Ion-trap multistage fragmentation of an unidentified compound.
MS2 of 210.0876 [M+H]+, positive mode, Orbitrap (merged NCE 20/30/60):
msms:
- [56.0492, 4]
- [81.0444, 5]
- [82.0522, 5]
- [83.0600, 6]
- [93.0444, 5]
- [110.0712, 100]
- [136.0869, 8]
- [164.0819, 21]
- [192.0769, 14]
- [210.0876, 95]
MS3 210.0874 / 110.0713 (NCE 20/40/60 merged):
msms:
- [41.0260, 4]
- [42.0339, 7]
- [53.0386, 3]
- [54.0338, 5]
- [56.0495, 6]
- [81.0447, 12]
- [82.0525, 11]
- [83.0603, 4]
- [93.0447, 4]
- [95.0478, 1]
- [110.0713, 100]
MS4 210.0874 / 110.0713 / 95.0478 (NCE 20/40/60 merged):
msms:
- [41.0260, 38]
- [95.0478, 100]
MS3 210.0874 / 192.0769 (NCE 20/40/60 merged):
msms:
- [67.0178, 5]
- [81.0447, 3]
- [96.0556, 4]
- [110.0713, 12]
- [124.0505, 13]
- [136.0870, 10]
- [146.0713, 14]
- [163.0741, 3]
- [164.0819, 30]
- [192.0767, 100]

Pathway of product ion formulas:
C9H12N3O3+, minus C4H4O3 gives C5H8N3+, minus CH3 gives C4H5N3+
C9H12N3O3+, minus H2O gives C9H10N3O2+
Q: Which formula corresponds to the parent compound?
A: C9H11N3O3
Q: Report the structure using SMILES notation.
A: Cn1ccc(N2CC(C(=O)O)CC2=O)n1
